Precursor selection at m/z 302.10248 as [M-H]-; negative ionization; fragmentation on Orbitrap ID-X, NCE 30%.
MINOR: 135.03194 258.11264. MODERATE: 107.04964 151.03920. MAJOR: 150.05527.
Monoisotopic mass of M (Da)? 303.1107. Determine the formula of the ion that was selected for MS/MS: C16H16NO5-. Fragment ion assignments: 151.03920 C8H7O3-, 150.05527 C8H8NO2-, 107.04964 C7H7O-. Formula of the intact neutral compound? C16H17NO5. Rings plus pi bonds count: 9. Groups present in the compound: carboxylic acid, ester, amide, methoxy, benzene ring. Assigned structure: COC(=O)c1ccc(NC(=O)C2CC=CCC2C(=O)O)cc1.
